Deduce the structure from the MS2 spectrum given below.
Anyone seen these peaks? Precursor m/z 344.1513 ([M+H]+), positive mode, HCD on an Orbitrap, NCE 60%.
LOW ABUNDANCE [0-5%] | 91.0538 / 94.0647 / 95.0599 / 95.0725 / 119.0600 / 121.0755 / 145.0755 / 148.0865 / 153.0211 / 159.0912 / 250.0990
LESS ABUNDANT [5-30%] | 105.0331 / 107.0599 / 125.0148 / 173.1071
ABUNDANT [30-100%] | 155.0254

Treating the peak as [M+H]+ leaves a neutral of 344.1513 - 1.0073 = 343.1440 Da.
26 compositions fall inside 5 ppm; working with C19H22ClN3O (-3.3 ppm; RDBE 10).
Main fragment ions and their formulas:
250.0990 C14H17ClNO+, loss of C5H6N2
173.1071 C11H13N2+, loss of C8H10ClNO
155.0254 C8H8ClO+, loss of C11H15N3
125.0148 C7H6Cl+, loss of C12H17N3O; chlorobenzyl
107.0599 C6H7N2+, loss of C13H16ClNO
105.0331 C7H5O+, loss of C12H18ClN3
91.0538 C7H7+, loss of C12H16ClN3O; benzyl/tropylium
Bond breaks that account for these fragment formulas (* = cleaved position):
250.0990 *CC1CCN(Cc2cccc(OC)c2Cl)C1C*
173.1071 *CCC1CN(c2ccccn2)CC1*
155.0254 *Cc1cccc(OC)c1Cl
125.0148 *Cc1cccc(*)c1Cl
Record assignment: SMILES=COc1cccc(CN2CCC3CN(c4ccccn4)CC32)c1Cl; formula=C19H22ClN3O
